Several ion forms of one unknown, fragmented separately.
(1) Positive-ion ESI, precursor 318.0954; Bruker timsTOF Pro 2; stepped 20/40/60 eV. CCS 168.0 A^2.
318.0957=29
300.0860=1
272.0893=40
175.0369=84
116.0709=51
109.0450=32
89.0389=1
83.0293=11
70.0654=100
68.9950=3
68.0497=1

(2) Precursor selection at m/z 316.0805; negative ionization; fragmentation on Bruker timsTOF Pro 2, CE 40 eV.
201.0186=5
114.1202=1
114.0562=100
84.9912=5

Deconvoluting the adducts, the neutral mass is 317.0881 from 318.0954 as [M+H]+; 317.0878 from 316.0805 as [M-H]-.
Q: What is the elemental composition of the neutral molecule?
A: C14H14F3NO4
Q: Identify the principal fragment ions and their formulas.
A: from the [M-H]- precursor, 201.0186 C11H5O4-, 114.0562 C5H8NO2-, 84.9912 CF3O-
Q: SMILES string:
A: C(C(=O)N1CCCC1C(=O)O)c1cccc(OC(F)(F)F)c1
Q: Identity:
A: 1-{2-[3-(trifluoromethoxy)phenyl]acetyl}pyrrolidine-2-carboxylic acid
